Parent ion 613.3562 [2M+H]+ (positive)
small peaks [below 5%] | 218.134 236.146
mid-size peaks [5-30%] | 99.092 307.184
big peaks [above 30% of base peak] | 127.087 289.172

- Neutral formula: C17H23FN2O2
- Which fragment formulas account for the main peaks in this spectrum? 218.134 C14H17FN+; 127.087 C6H11N2O+; 99.092 C5H11N2+
- Canonical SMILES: c1(F)cccc(CC2(O)CCN(C3CCN(C)C3=O)CC2)c1
- Instrument: Bruker timsTOF Pro 2
- Collision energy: 60 eV
- Collision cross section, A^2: 234.6
